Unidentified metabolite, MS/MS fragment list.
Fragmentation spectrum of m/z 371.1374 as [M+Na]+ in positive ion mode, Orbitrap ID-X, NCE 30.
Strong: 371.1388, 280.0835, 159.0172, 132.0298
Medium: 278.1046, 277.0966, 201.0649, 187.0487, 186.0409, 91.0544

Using [M+Na]+, the arithmetic 371.1374 - 22.9892 gives 348.1482 Da for M.
Considering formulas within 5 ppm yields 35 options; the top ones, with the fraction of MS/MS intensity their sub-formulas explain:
C15H26Cl2N4O -0.5 ppm, 100%
C18H21FN2O4 -1.0 ppm, 100%
C21H20N2O3 +2.3 ppm, 100%
C13H24N4O5S +4.1 ppm, 100%
C16H21ClN6O +4.7 ppm, 100%
Rather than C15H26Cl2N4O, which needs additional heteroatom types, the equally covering C21H20N2O3 is selected (+2.3 ppm, RDBE 13).
Proposed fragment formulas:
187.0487 C8H8N2NaO2+, loss of C13H12O
186.0409 C8H7N2NaO2+, loss of C13H13O
159.0172 C6H4N2NaO2+, loss of C15H16O
132.0298 C5H5N2NaO+, loss of C16H15O2
91.0544 C7H7+, loss of C14H13N2NaO3; benzyl/tropylium
Fragment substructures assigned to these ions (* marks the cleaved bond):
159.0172 *Oc1cccnc1NC(*)=O
132.0298 *Nc1ncccc1O*
91.0544 *Cc1ccccc1
Answer: N-[3-(benzyloxy)-2-pyridinyl]-2-phenoxypropanamide; C21H20N2O3; CC(Oc1ccccc1)C(=O)Nc1ncccc1OCc1ccccc1
